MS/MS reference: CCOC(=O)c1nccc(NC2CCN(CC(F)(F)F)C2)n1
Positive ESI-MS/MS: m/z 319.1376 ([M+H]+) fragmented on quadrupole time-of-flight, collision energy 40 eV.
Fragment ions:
96.056[8]; 110.022[16] <C3H3F3N+>; 136.088[3]; 150.053[6] <C6H7F3N+>; 152.069[100] <C6H9F3N+>
247.117[8] <C10H14F3N4+>
CCS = 172.5
